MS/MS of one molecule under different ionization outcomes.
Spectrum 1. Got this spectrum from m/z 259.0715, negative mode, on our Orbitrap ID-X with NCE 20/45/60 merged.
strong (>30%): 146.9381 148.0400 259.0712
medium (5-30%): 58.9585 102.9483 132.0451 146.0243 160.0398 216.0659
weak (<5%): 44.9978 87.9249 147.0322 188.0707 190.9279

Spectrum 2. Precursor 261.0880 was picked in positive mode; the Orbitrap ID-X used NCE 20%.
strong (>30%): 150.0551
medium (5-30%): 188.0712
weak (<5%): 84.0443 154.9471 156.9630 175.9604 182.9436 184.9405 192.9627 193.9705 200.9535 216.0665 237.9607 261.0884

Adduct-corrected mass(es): 260.0788 from 259.0715 as [M-H]-, 260.0807 from 261.0880 as [M+H]+.
Give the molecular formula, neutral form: C13H12N2O4. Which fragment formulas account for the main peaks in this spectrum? from the [M-H]- precursor, 216.0659 C12H10NO3-; 160.0398 C9H6NO2-; 148.0400 C8H6NO2-; 146.0243 C8H4NO2-; 132.0451 C8H6NO-. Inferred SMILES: O=C1CCC(N2Cc3cc(O)ccc3C2=O)C(=O)N1.
